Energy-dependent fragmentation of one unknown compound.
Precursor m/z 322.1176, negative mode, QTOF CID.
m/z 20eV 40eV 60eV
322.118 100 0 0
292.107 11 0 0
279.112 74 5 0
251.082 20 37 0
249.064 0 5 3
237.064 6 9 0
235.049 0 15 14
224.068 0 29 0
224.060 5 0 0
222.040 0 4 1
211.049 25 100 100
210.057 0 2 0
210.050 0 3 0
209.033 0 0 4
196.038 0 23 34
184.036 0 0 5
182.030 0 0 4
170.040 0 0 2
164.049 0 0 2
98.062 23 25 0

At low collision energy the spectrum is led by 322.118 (C16H15F3N3O-); at high energy, 211.049 (C10H6F3N2-) takes over.
adduct: [M-H]-
fragments: 292.107 C15H13F3N3-, 279.112 C15H14F3N2-, 251.082 C13H10F3N2-, 235.049 C12H6F3N2-, 224.068 C12H9F3N-, 211.049 C10H6F3N2-, 196.038 C10H5F3N-, 98.062 C5H8NO-
formula: C16H16F3N3O
smiles: FC(F)(F)c1ccc2c(N3CC(C)C(C(N)=O)C3)ccnc2c1
name: (3S,4S)-4-methyl-1-[7-(trifluoromethyl)quinolin-4-yl]pyrrolidine-3-carboxamide
